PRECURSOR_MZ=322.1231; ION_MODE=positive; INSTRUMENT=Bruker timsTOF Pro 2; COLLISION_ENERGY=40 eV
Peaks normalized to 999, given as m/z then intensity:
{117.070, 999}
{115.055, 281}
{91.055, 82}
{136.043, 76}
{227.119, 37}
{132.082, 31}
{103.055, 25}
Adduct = [M+H]+
Neutral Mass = 321.1147
Candidate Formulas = C15H17ClFN5 (+0.5 ppm), C15H19N3O3S (+3.5 ppm), C11H23Cl2F2N3O (-8.7 ppm); 53 CHNOPSFCl formulas within 10 ppm
Formula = C15H19N3O3S
Smiles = CC(C)(NS(C)(=O)=O)c1noc(C2(c3ccccc3)CC2)n1
Name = N-{2-[5-(1-phenylcyclopropyl)-1,2,4-oxadiazol-3-yl]propan-2-yl}methanesulfonamide
